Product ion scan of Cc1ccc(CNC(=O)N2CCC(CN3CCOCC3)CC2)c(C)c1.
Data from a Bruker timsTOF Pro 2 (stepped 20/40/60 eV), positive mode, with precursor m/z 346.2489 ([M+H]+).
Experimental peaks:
346.249 (I=25)
303.244 (I=3)
259.181 (I=3)
228.171 (I=5)
226.155 (I=4)
211.145 (I=6)
119.086 (I=100)
117.071 (I=2)
100.077 (I=6)
98.098 (I=41)
91.055 (I=8)
